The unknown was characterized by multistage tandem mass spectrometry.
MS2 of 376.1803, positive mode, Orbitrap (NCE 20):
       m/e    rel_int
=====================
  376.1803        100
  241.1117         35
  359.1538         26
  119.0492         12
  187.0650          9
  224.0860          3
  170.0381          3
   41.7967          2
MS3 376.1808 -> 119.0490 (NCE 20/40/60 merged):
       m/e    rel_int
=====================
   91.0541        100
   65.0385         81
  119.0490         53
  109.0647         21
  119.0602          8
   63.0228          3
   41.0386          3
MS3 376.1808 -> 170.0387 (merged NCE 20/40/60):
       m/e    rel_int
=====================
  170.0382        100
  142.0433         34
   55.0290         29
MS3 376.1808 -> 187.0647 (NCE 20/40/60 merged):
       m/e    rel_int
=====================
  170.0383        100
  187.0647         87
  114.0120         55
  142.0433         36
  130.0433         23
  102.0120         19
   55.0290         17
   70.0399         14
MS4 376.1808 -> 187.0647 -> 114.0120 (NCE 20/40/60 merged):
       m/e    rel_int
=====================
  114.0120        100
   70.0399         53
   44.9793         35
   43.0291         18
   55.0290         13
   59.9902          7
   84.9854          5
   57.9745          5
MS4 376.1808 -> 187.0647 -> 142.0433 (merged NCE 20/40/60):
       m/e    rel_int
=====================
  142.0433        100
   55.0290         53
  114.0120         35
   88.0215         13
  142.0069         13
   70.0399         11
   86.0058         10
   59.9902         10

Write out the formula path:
C18H26N5O2S+ -(C10H19N5OS)-> C8H7O+
C18H26N5O2S+ -(C12H18N2O)-> C6H8N3OS+
C18H26N5O2S+ -(C12H15NO)-> C6H11N4OS+ -(CH3NO)-> C5H8N3S+
Q: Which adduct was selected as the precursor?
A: [M+H]+
Q: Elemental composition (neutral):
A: C18H25N5O2S
Q: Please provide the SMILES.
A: CCn1c(SCC(N)=O)nnc1C(NC(=O)c1cccc(C)c1)C(C)C
